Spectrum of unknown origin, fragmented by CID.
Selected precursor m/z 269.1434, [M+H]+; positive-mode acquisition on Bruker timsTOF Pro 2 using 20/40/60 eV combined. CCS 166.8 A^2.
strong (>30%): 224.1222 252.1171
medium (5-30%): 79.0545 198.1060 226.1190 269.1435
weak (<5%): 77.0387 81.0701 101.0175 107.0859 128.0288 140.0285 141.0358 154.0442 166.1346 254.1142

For [M+H]+ the neutral molecule weighs 269.1434 - 1.0073 = 268.1361.
How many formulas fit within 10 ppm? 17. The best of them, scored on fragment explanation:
C12H20N4OS +1.3 ppm, 95%
C9H18F2N4O3 +5.3 ppm, 87%
C14H21ClN2O +7.0 ppm, 90%
C13H21N2O2P +7.7 ppm, 88%
C12H17FN4O2 +9.6 ppm, 94%
In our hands C12H20N4OS and C12H17FN4O2 covered the product ions equally; we went with C12H20N4OS (+1.3 ppm, RDBE 5).
Top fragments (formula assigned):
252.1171 C12H18N3OS+, loss of ammonia (H3N)
224.1222 C11H18N3S+, loss of formamide (or NH3 + CO) (CH3NO)
198.1060 C9H16N3S+, loss of C3H5NO
166.1346 C9H16N3+, loss of C3H5NOS
81.0701 C6H9+, loss of C6H12N4OS
Cleaved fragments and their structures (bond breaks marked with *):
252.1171 *C(=O)C(C)Sc1nc(CCC2CCCC2)n[nH]1
224.1222 *C(C)Sc1nc(CCC2CCCC2)n[nH]1
198.1060 *Sc1nc(CCC2CCCC2)n[nH]1
166.1346 *c1nc(CCC2CCCC2)n[nH]1
Our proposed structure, CC(Sc1nc(CCC2CCCC2)n[nH]1)C(N)=O, matches the formula C12H20N4OS.
